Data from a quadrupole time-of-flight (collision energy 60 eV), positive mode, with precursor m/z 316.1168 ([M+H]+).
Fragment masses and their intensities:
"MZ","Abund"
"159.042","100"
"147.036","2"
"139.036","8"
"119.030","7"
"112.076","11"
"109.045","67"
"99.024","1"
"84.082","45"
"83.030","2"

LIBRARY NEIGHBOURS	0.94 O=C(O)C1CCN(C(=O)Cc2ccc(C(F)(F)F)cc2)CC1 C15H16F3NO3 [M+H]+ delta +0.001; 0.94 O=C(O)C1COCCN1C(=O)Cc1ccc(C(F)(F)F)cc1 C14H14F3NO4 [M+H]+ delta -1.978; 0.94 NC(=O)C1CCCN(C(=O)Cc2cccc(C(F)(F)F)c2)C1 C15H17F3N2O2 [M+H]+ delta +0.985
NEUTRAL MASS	315.1082
FORMULA	C15H16F3NO3
FRAGMENTS	159.042 C8H6F3+; 112.076 C6H10NO+; 84.082 C5H10N+
SMILES	O=C(O)C1CCCN(C(=O)Cc2ccc(C(F)(F)F)cc2)C1
